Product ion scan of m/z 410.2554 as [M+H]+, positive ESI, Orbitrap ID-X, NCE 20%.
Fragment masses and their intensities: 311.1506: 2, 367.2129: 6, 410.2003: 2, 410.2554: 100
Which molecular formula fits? C23H31N5O2. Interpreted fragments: 367.2129 C21H27N4O2+. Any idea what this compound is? 5-(2-METHYLPROPYL)-2-[4-(2-METHYLPROPYL)PIPERAZINE-1-CARBONYL]-4H,5H-PYRAZOLO[1,5-A]QUINOXALIN-4-ONE. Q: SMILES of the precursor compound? CC(C)CN1CCN(C(=O)c2cc3c(=O)n(CC(C)C)c4ccccc4n3n2)CC1.
